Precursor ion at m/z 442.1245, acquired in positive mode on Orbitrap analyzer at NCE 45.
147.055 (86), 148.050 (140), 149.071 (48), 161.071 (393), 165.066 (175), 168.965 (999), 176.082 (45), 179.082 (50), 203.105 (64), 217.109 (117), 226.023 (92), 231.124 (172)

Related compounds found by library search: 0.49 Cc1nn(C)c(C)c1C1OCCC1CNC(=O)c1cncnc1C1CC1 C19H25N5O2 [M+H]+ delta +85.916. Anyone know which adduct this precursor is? [M+H]+. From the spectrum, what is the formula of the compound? C21H24BrN5O. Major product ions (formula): 231.124 C12H15N4O+, 226.023 C10H13BrN+, 217.109 C11H13N4O+, 168.965 C7H6Br+, 148.050 C7H6N3O+. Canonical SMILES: CCc1noc(-c2cccnc2N2CCCN(Cc3ccc(Br)cc3)CC2)n1. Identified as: 1-[(4-BROMOPHENYL)METHYL]-4-[3-(3-ETHYL-1,2,4-OXADIAZOL-5-YL)PYRIDIN-2-YL]-1,4-DIAZEPANE.
